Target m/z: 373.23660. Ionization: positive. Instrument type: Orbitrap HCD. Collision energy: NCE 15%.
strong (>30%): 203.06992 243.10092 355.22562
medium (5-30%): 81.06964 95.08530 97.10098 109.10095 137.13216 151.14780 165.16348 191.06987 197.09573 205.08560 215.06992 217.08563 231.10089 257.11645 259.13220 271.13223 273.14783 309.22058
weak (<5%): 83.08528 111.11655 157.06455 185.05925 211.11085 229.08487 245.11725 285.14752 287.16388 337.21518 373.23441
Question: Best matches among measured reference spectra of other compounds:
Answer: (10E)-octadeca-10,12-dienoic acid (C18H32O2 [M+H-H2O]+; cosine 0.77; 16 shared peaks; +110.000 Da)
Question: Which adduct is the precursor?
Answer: [M+H-H2O]+
Question: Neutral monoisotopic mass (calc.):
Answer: 390.2406
Question: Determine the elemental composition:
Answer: C23H34O5
Question: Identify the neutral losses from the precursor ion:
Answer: H2O (water) to 355.22562
Question: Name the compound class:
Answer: Phenoxyacetic acid derivatives
Question: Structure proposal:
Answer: C1c2c(cccc2OCC(=O)O)CC2C1CC(O)C2CCC(O)CCCCC
Question: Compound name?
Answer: Treprostinil
